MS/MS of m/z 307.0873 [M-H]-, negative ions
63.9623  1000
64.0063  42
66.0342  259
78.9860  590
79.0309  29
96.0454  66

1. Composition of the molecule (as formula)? C13H16N4O3S
2. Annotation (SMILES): Cn1ncc(C(=O)NC2CCS(=O)(=O)C2)c1-n1cccc1
3. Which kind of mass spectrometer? Bruker timsTOF Pro 2
4. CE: 60 eV
5. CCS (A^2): 170.3
